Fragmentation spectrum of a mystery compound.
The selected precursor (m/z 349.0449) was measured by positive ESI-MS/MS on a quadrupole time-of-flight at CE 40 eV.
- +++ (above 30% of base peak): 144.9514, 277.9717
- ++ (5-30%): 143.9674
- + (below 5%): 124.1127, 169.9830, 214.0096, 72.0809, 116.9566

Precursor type [M+H]+; M(neutral) = 349.0449 - 1.0073 = 348.0376 Da.
Formula: C13H17ClN2O3S2, +2.0 ppm, RDBE 6 (one of 142 candidates at 10 ppm).
Main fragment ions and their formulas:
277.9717 C9H9ClNO3S2+, loss of pyrrolidine (C4H9N)
169.9830 C7H5ClNS+, loss of C6H13NO3S
144.9514 C5H2ClOS+, loss of C8H16N2O2S
143.9674 C5H3ClNS+, loss of C8H15NO3S
124.1127 C8H14N+, loss of C5H4ClNO3S2
Structural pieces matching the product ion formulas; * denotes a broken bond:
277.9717 *C1CS(=O)(=O)CC1NC(=O)c1ccc(Cl)s1
144.9514 *C(=O)c1ccc(Cl)s1
Structure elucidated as O=C(NC1CS(=O)(=O)CC1N1CCCC1)c1ccc(Cl)s1; its formula is C13H17ClN2O3S2.
